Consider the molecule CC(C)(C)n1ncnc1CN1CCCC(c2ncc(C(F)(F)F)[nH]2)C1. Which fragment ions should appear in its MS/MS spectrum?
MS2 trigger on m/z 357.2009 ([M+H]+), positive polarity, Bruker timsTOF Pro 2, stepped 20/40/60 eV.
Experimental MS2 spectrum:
96.082; 5 (C6H10N+) / 143.042; 7 (C6H5F2N2+) / 163.049; 30 (C6H6F3N2+) / 169.058; 2 (C8H7F2N2+) / 189.064; 8 (C8H8F3N2+) / 212.100; 2 (C10H12F2N3+) / 232.107; 100 (C10H13F3N3+) / 301.140; 65 (C12H16F3N6+) / 357.201; 35 (C16H24F3N6+)
